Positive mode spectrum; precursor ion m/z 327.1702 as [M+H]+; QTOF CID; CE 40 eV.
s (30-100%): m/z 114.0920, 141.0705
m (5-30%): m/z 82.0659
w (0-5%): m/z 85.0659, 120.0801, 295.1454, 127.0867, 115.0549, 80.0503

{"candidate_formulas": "C19H22N2O3 (-0.4 ppm), C14H22F4N2O2 (+3.6 ppm), C9H23FN8O2S (-6.0 ppm), C10H27N6O2PS (-7.5 ppm), C11H23FN4O6 (+8.5 ppm); 40 CHNOPSFCl formulas within 10 ppm", "formula": "C19H22N2O3", "fragments": "141.0705 C11H9+; 114.0920 C6H12NO+; 82.0659 C5H8N+", "smiles": "COCC1(C(N)=O)CCCN1C(=O)Cc1cccc2ccccc12", "name": "2-(methoxymethyl)-1-[2-(naphthalen-1-yl)acetyl]pyrrolidine-2-carboxamide"}
